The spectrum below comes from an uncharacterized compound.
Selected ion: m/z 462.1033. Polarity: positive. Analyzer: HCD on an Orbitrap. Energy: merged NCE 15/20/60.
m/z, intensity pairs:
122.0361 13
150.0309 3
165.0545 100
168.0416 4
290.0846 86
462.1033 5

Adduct [M+H]+ -> M = 462.1033 - 1.0073 = 461.0960 Da
Of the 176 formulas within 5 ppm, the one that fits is C22H23NO6S2 (-1.4 ppm, RDBE 12).
The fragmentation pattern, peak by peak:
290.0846 C15H16NO3S+, loss of C7H8O3S
165.0545 C9H9O3+, loss of C13H15NO3S2
150.0309 C8H6O3+, loss of C14H18NO3S2
122.0361 C7H6O2+, loss of C15H18NO4S2
Possible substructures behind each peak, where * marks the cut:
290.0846 *C(CNC(=O)c1cccc(OC)c1OC)c1cccs1
165.0545 *C(=O)c1cccc(OC)c1OC
Match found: C22H23NO6S2 / COc1ccc(S(=O)(=O)C(CNC(=O)c2cccc(OC)c2OC)c2cccs2)cc1
